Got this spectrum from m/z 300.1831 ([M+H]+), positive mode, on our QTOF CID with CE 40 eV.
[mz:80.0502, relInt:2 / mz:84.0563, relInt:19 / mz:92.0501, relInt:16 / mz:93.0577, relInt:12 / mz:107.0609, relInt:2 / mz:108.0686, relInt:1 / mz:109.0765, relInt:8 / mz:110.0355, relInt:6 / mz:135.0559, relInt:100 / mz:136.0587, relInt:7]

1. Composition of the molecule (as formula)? C16H21N5O
2. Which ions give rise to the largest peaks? 135.0559 C7H7N2O+, 110.0355 C4H4N3O+, 109.0765 C6H9N2+, 93.0577 C6H7N+, 92.0501 C6H6N+, 84.0563 C3H6N3+
3. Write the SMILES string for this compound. O=C(NCc1ccncc1)Nc1ccnn1C1CCCCC1
